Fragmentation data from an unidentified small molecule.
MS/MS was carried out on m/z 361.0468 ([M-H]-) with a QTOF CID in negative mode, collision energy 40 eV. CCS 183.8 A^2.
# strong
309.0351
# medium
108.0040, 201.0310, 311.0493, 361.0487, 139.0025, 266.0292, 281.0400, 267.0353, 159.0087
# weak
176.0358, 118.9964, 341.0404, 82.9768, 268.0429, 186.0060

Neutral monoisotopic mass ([M-H]-): 361.0468 + 1.0073 = 362.0541 Da
Elemental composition C17H12F2N2O3S (+1.1 ppm, RDBE 12), picked from 158 formulas within 10 ppm.
Given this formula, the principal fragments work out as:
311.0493 C16H11N2O3S-, loss of CF2
309.0351 C16H9N2O3S-, loss of CH2F2
201.0310 C10H5N2O3-, loss of C7H6F2S
176.0358 C9H6NO3-, loss of C8H5F2NS
159.0087 C9H3O3-, loss of C8H8F2N2S
139.0025 C7H4FS-, loss of C10H7FN2O3
118.9964 C7H3S-, loss of C10H8F2N2O3
108.0040 C6H4S-, loss of C11H7F2N2O3
Taken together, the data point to c1c(NC(=O)c2ccc(SC(F)F)cc2)ccc2c1C(=O)N(C)C2=O (C17H12F2N2O3S).
